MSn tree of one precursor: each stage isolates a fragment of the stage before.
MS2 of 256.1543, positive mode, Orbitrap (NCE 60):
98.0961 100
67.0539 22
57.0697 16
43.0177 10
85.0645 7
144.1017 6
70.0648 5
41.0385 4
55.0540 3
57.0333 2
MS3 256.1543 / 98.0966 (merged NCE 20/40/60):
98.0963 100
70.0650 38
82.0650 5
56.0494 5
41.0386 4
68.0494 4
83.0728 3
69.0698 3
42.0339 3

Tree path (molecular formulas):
C13H22NO4+, minus C7H10O4 gives C6H12N+
So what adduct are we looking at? [M+H]+
Give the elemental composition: C13H21NO4
Name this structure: 3-methyl-1-(oxane-3-carbonyl)piperidine-2-carboxylic acid
Structure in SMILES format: CC1CCCN(C(=O)C2CCCOC2)C1C(=O)O
